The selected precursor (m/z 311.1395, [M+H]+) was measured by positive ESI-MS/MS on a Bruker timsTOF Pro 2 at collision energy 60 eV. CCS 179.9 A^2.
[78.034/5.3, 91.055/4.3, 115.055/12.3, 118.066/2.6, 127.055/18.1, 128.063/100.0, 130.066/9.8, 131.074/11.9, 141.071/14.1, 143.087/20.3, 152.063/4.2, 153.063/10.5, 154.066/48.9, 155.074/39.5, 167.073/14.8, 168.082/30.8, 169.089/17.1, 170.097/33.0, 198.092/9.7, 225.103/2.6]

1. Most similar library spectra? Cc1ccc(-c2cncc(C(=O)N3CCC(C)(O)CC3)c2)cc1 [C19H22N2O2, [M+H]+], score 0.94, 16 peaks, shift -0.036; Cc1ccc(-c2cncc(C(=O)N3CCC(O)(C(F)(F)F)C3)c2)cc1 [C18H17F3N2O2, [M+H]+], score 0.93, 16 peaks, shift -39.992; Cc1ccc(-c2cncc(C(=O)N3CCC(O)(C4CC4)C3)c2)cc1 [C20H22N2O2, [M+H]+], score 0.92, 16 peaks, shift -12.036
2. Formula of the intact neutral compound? C18H18N2O3
3. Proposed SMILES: c1cc(-c2cncc(C(=O)N3CCC(C(=O)O)C3)c2)ccc1C
4. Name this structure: 1-[5-(4-methylphenyl)pyridine-3-carbonyl]pyrrolidine-3-carboxylic acid
